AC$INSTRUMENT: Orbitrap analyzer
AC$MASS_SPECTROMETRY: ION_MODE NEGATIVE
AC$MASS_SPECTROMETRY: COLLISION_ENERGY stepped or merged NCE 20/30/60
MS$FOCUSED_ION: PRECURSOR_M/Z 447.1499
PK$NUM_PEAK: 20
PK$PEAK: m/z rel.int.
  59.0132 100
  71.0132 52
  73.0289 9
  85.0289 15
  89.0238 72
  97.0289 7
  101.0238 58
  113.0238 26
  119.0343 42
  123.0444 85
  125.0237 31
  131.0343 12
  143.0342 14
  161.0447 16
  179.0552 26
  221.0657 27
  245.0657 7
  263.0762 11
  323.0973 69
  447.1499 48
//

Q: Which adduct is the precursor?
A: [M-H]-
Q: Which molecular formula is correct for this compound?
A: C19H28O12
Q: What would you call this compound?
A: Orcinol gentiobioside
Q: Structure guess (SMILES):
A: Cc1cc(O)cc(OC2OC(COC3OC(CO)C(O)C(O)C3O)C(O)C(O)C2O)c1
